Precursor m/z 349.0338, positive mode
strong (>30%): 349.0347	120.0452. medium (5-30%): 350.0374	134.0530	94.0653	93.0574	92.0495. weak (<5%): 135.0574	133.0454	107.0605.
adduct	[M+H]+
formula	C16H14BrFN2O
smiles	O=C(Cc1ccncc1)NC1CC1c1ccc(Br)c(F)c1
instrument	Bruker timsTOF Pro 2
collision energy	stepped 20/40/60 eV
ccs	181.9
